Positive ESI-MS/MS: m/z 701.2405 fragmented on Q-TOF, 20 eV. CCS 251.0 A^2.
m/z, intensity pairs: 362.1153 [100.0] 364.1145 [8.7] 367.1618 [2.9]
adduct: [2M+Na]+
formula: C15H21N3O4S
